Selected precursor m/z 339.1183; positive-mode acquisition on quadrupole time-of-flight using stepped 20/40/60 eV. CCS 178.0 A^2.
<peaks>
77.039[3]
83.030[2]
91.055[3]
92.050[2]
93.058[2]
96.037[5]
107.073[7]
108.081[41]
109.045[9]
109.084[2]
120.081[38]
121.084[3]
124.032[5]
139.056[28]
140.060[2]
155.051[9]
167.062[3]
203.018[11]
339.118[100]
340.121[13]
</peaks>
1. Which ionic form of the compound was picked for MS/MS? [M+H]+
2. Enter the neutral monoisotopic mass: 338.1100
3. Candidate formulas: C16H19FN2O3S (+2.9 ppm), C13H17F3N2O5 (+6.1 ppm), C14H23ClO7 (-6.5 ppm), C9H20F2N2O9 (-7.9 ppm); 81 CHNOPSFCl formulas within 10 ppm
4. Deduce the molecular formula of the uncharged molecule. C16H19FN2O3S
5. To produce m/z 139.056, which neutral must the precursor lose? C8H12N2O2S
6. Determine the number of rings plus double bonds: 8
7. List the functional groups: methoxy; sulfonamide; benzene ring; pyridine; aryl fluoride
8. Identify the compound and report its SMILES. COc1ccc(S(=O)(=O)NCCc2ccncc2C)c(C)c1F
